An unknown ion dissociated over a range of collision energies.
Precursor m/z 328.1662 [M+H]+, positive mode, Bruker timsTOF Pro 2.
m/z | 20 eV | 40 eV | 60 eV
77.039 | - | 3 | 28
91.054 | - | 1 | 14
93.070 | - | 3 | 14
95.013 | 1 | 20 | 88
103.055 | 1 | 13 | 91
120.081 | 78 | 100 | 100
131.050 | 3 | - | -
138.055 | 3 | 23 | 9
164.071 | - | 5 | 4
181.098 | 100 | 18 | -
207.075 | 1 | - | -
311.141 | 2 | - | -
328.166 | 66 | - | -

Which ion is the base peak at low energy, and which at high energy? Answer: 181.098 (C9H13N2O2+) and 120.081 (C8H10N+), respectively.
fragments: 181.098 C9H13N2O2+, 138.055 C7H8NO2+, 120.081 C8H10N+, 103.055 C8H7+, 95.013 C5H3O2+, 93.070 C7H9+, 91.054 C7H7+, 77.039 C6H5+
formula: C18H21N3O3
smiles: NC(Cc1ccccc1)C(=O)N1CCN(C(=O)c2ccco2)CC1
